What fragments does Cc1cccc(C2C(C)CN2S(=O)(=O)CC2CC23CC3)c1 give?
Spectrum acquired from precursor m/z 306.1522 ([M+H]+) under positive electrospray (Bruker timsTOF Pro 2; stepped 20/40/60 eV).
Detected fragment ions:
S, above 30% of base peak | 105.071 145.102 160.114 242.191
M, 5-30% | 79.055 81.071 115.055 129.071 130.079 142.078 143.086 157.102 162.128 185.133 213.164 225.164
Ion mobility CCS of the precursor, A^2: 258.0
